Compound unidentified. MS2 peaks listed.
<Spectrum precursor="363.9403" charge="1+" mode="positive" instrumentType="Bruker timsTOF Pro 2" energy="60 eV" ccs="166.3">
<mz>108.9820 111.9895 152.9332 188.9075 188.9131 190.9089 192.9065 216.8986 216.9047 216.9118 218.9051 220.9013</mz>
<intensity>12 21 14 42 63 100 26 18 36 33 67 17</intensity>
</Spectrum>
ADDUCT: [M+H]+
PRECURSOR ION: C12H12BrClNO3S+
FORMULA: C12H11BrClNO3S
SMILES: O=C(NC1(C(=O)O)CCSC1)c1ccc(Br)cc1Cl
